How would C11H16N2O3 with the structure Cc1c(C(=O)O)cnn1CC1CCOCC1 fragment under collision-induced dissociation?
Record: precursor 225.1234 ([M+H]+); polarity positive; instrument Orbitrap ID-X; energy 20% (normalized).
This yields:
43.018 4 C2H3O+
57.033 5 C3H5O+
69.069 9 C5H9+
81.069 15 C6H9+
99.080 100 C6H11O+
127.050 7 C5H7N2O2+
207.113 5 C11H15N2O2+
225.123 97 C11H17N2O3+
